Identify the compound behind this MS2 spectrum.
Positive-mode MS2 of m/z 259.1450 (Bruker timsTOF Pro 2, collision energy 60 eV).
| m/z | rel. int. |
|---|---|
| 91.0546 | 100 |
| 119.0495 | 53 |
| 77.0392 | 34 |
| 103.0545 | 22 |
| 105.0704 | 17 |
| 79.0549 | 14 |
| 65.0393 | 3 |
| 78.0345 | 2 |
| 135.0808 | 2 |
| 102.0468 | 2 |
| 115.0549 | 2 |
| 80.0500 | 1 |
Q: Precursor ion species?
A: [M+H]+
Q: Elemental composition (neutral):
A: C15H18N2O2
Q: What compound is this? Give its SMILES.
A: COCc1ccc(CNc2ccc(CO)cn2)cc1
